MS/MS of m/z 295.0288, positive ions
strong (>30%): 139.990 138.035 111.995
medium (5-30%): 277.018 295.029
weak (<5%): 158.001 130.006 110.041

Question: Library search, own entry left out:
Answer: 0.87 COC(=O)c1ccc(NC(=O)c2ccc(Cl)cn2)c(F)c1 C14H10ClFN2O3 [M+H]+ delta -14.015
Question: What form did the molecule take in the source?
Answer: [M+H]+
Question: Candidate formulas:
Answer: C9H9F2N2O5P (-0.6 ppm), C5H10Cl2F2N6O2 (+1.7 ppm), C7H16Cl2N2O4S (+2.5 ppm), C13H8ClFN2O3 (+2.6 ppm); 71 CHNOPSFCl formulas within 10 ppm
Question: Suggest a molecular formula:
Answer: C13H8ClFN2O3
Question: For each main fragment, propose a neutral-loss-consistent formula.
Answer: 139.990 C6H3ClNO+; 138.035 C7H5FNO+; 111.995 C5H3ClN+
Question: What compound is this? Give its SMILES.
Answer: O=C(O)c1ccc(F)c(NC(=O)c2ccc(Cl)cn2)c1
Question: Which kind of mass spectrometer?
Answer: Bruker timsTOF Pro 2
Question: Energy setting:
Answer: 20 eV
Question: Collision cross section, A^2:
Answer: 167.5
